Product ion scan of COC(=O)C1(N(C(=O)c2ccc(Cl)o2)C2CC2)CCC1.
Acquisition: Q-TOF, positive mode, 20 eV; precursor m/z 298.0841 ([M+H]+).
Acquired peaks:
113.060, 11 / 128.974, 34 / 238.064, 100 / 266.059, 8 / 298.085, 4
